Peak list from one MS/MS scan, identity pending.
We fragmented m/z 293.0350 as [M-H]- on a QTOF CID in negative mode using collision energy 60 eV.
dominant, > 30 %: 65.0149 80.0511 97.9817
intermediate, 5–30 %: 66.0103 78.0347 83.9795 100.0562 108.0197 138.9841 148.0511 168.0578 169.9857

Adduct [M-H]- -> M = 293.0350 + 1.0073 = 294.0423 Da
Elemental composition C9H12F2N4OS2 (+0.7 ppm, RDBE 5), picked from 70 formulas within 10 ppm.
Assign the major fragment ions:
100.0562 C5H7FN-, loss of C4H4FN3OS2
97.9817 C2N3S-, loss of C7H11F2NOS
83.9795 C2N2S-, loss of C7H11F2N2OS
80.0511 C5H6N-, loss of C4H5F2N3OS2
78.0347 C5H4N-, loss of C4H7F2N3OS2
Fragmentation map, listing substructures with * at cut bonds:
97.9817 *Nc1nc(*)ns1
83.9795 *c1nsc(*)n1
Our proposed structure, CSc1nsc(NC(=O)N(CC(F)F)C2CC2)n1, matches the formula C9H12F2N4OS2.
